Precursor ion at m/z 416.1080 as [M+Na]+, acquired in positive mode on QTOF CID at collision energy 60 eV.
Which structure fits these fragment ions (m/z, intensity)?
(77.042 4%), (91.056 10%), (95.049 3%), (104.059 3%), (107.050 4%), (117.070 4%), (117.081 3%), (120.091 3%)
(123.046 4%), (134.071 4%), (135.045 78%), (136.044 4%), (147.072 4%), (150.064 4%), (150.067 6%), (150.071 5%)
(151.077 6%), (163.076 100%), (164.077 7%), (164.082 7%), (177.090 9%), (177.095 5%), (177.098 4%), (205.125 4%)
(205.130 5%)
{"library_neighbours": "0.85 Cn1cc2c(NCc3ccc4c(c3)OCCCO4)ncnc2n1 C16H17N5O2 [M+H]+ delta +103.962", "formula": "C18H23N3O3S2", "fragments": "163.076 C10H11O2+; 151.077 C9H11O2+; 147.072 C6H13NOS+; 135.045 C8H7O2+; 117.070 C9H9+; 107.050 C7H7O+; 95.049 C6H7O+", "smiles": "Cc1nnc(SCC(=O)NC(c2ccc3c(c2)OCCCO3)C(C)C)s1"}
